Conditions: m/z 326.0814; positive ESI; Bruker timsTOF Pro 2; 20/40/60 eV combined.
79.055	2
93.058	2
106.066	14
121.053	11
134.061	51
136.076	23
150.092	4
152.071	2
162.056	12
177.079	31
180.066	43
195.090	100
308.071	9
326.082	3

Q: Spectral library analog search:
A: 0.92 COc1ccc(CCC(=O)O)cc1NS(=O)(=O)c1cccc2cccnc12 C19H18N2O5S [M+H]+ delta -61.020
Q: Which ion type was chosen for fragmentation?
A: [M+H]+
Q: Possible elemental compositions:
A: C14H11N7OS (-1.4 ppm), C9H11F4N7S (+2.6 ppm), C13H15N3O5S (+2.7 ppm), C16H12ClN5O (+3.3 ppm); 75 CHNOPSFCl formulas within 10 ppm
Q: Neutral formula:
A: C13H15N3O5S
Q: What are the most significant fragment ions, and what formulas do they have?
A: 180.066 C9H10NO3+; 177.079 C10H11NO2+; 134.061 C8H8NO+
Q: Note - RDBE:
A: 8
Q: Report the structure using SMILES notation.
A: c1(CCC(=O)O)ccc(OC)c(NS(=O)(=O)c2c[nH]cn2)c1
